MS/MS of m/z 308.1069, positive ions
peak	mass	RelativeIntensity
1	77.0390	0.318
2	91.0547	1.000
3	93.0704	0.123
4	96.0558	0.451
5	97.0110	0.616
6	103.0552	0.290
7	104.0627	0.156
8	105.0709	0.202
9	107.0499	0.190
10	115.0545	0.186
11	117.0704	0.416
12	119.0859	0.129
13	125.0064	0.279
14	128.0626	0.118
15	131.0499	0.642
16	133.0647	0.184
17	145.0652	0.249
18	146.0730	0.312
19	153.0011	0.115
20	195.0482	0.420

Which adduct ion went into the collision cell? [M+H]+. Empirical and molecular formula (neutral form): C14H17N3O3S. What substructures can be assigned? sulfonamide, benzene ring, pyrazole. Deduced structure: Cc1n[nH]cc1NS(=O)(=O)c1ccc2c(c1)CC(C)(C)O2. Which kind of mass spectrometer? Bruker timsTOF Pro 2. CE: 60 eV. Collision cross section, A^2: 181.9.
